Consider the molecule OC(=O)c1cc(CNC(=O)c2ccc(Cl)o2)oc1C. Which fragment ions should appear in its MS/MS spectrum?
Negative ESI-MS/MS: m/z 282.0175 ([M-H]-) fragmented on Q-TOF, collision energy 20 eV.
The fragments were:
(93.038, 35) (110.061, 323)(C6H8NO-) (134.059, 35) (143.984, 90)(C5H3ClNO2-) (146.061, 206) (147.045, 37) (158.061, 37)(C10H8NO-) (159.032, 38) (174.056, 777)(C10H8NO2-) (187.027, 999)(C10H5NO3-) (201.047, 33) (202.050, 836)(C11H8NO3-) (203.059, 43)(C11H9NO3-) (282.017, 196)(C12H9ClNO5-)
CCS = 174.3
